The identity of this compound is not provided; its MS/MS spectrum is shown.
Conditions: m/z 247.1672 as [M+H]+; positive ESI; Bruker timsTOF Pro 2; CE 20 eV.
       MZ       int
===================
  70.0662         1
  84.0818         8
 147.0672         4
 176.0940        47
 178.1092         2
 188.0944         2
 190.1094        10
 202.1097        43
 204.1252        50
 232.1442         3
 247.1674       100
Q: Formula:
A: C12H18N6
Q: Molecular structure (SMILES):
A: Cc1nc(N2CC(N(C)C)C2)c2cnn(C)c2n1
